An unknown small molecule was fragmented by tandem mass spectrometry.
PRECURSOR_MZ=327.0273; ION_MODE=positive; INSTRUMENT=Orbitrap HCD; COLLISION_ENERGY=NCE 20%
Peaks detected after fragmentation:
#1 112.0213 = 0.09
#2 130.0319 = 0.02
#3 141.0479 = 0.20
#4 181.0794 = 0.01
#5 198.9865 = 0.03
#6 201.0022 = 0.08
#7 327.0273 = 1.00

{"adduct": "[M+H]+", "formula": "C12H15BrN4S", "smiles": "Brc1cnn(CC2CN(Cc3csc(C)n3)C2)c1", "name": "4-({3-[(4-bromo-1H-pyrazol-1-yl)methyl]azetidin-1-yl}methyl)-2-methyl-1,3-thiazole"}
